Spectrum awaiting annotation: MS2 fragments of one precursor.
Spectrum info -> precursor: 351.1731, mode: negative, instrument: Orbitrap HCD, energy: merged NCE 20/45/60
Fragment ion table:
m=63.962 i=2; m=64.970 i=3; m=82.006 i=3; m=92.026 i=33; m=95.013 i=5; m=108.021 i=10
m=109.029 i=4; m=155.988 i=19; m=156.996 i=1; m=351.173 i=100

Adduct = [M-H]-
Formula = C18H28N2O3S
Groups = phenol, tertiary amine, sulfonamide, benzene ring, piperidine, pyrrolidine
Smiles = CC1CCN(CCC2CCCN2S(=O)(=O)c2cccc(O)c2)CC1
